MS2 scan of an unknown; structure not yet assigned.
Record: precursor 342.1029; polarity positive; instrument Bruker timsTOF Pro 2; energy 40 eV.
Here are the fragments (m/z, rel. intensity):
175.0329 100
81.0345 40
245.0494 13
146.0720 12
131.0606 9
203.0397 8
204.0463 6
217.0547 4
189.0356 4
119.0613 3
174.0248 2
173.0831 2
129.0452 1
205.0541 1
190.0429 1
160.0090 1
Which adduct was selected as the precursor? [M+H]+. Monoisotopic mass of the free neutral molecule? 341.0946. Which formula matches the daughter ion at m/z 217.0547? C10H9N4S+. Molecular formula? C16H15N5O2S. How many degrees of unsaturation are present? 12. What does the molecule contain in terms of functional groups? amide; thioether; benzene ring; furan; imidazole. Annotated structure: n1(C)c2ccccc2n2c(SCC(=O)NCc3ccco3)nnc12.
